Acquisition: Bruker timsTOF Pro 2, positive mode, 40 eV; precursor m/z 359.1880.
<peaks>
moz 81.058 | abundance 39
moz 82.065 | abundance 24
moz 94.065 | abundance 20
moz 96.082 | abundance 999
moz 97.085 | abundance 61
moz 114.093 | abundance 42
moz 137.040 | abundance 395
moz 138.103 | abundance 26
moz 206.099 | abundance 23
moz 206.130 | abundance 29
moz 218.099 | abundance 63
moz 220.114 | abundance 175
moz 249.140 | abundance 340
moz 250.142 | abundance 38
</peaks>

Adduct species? [M+H]+
Mass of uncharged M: 358.1805
Possible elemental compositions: C19H23FN4O2 (+0.6 ppm), C18H30O5S (-1.9 ppm), C13H25F3N4O4 (-5.8 ppm); 58 CHNOPSFCl formulas within 10 ppm
Which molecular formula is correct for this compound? C19H23FN4O2
Molecular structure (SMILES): Cc1ccc(F)c(C(=O)NC2CCCN(Cc3noc(C4CC4)n3)C2)c1
